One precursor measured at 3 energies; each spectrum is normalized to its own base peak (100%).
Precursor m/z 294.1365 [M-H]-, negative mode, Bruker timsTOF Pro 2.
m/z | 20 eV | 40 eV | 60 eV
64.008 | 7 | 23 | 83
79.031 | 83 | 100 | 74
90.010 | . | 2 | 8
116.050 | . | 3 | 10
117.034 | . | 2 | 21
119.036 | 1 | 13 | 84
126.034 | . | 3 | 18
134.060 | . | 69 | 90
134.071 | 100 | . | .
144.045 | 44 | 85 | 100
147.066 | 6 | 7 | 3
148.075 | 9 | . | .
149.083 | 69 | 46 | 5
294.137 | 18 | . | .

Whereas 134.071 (C7H8N3-) is the most intense fragment under gentle conditions, 144.045 (C9H6NO-) prevails under harsh ones.
- MolecularFormula: C16H17N5O
- Annotation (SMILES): CCc1nn(C)c2[nH]nc(NC(=O)C3Cc4ccccc43)c12
